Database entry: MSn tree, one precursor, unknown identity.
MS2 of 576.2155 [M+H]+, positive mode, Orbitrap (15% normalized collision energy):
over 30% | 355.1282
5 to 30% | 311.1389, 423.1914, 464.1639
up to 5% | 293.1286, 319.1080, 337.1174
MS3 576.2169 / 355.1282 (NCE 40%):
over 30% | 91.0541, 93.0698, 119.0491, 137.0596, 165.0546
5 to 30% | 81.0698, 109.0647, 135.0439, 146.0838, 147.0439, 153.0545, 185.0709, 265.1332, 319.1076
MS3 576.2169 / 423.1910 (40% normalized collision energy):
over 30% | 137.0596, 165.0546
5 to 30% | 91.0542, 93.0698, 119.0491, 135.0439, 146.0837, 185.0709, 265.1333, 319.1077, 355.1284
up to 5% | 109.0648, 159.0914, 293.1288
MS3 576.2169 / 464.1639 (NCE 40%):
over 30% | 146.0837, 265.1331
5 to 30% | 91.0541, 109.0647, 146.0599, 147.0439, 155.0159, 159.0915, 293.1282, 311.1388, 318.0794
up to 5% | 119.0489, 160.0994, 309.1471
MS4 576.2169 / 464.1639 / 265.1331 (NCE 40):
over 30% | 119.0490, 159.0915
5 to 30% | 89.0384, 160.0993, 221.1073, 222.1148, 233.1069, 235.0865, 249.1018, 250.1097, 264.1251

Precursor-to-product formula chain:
C31H34N3O6S+, minus C6H8O2 gives C25H26N3O4S+, minus C8H9NO3S gives C17H17N2O+
1. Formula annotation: C31H33N3O6S
2. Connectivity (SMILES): COc1cc(C(=O)NS(=O)(=O)c2ccccc2C)ccc1Cc1cn(C)c2ccc(NC(=O)OC3CCCC3)cc12
3. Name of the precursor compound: zafirlukast
